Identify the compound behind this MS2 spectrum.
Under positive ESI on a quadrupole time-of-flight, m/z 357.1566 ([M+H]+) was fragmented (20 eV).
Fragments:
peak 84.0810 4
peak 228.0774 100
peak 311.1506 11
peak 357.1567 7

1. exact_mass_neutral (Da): 356.1485
2. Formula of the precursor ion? C18H21N4O4+
3. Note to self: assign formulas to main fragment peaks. 311.1506 C17H19N4O2+; 228.0774 C12H10N3O2+; 84.0810 C5H10N+
4. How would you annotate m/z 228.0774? C12H10N3O2+
5. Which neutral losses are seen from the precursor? CH2O2 (formic acid (or H2O + CO)) to 311.1506
6. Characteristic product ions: 84.0810 = tetrahydropyridinium (piperidine type)
7. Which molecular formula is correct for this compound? C18H20N4O4
8. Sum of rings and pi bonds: 11
9. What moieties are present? carboxylic acid, amide, benzene ring, piperidine, pyrazole
10. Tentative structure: c1ccc(NC(=O)c2cnn(C)c2)cc1C(=O)N1CCCCC1C(=O)O
11. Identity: 1-[3-(1-methyl-1H-pyrazole-4-amido)benzoyl]piperidine-2-carboxylic acid
